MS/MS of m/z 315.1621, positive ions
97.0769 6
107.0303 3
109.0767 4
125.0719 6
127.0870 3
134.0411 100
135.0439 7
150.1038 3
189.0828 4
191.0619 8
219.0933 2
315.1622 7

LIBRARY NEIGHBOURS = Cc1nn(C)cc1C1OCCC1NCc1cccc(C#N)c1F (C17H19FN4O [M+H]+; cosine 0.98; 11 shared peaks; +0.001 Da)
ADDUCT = [M+H]+
NEUTRAL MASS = 314.1543
CANDIDATE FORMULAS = C17H19FN4O (+1.7 ppm), C10H27N4O3PS (+2.1 ppm), C12H25F2N2O3P (-7.2 ppm), C11H24ClFN4O3 (+8.7 ppm), C14H29ClFO2P (-9.4 ppm); 35 CHNOPSFCl formulas within 10 ppm
FORMULA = C17H19FN4O
FRAGMENTS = 191.0619 C10H8FN2O+; 189.0828 C11H10FN2+; 134.0411 C8H5FN+; 125.0719 C6H9N2O+; 107.0303 C7H4F+; 97.0769 C5H9N2+
RDBE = 10
SMILES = Cn1cc(C2OCCC2NCc2cc(C#N)ccc2F)c(C)n1
NAME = 3-({[(2R,3S)-2-(1,3-dimethyl-1H-pyrazol-4-yl)oxolan-3-yl]amino}methyl)-4-fluorobenzonitrile
INSTRUMENT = Bruker timsTOF Pro 2
COLLISION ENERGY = 40 eV
CCS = 166.8
